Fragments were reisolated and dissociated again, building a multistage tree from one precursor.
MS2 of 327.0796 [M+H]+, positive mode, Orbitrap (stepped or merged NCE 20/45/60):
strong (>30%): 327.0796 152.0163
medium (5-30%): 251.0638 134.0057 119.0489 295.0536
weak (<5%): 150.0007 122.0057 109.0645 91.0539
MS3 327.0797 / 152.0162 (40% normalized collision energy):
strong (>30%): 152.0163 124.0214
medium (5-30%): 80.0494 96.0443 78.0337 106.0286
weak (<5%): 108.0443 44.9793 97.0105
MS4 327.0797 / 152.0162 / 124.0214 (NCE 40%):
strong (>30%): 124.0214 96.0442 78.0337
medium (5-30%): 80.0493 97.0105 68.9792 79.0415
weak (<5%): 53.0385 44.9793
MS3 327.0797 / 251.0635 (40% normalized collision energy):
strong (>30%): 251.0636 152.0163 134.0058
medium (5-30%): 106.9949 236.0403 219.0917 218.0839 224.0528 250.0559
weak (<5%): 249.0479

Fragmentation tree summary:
C17H15N2O3S+, minus C10H9NO2 gives C7H6NOS+, minus CO gives C6H6NS+
C17H15N2O3S+, minus C2H4O3 gives C15H11N2S+
- What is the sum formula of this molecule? C17H14N2O3S
- Can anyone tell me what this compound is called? METHYL 3-(3-METHYLBENZAMIDO)THIENO[2,3-B]PYRIDINE-2-CARBOXYLATE
- Canonical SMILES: COC(=O)c1sc2ncccc2c1NC(=O)c1cccc(C)c1
